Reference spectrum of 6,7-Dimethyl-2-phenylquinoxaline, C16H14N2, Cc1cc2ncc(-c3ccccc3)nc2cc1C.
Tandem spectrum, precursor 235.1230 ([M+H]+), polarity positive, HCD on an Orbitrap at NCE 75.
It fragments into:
235.1238:5 220.1001:5 219.0924:13 193.0890:7 157.0762:38 142.0526:9 130.0651:32 117.0572:6 105.0698:25 105.0446:7 104.0494:12 103.0541:100 91.0541:6 79.0540:33 77.0384:7
